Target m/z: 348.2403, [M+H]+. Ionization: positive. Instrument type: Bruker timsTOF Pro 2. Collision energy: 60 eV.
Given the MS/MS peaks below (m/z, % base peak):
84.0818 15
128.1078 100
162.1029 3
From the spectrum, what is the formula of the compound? C18H29N5O2
2D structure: CN(C(=O)C(C)(C)N1CCOCC1)C1CCCN(c2cccnn2)C1
